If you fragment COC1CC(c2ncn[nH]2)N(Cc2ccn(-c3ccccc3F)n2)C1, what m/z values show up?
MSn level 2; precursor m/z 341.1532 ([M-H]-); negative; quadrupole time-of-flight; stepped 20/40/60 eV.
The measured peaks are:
- dominant: 141.0463, 341.1517
- intermediate: 65.0141, 81.0342, 94.0401, 106.0420, 131.0617, 182.0702
CCS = 189.0
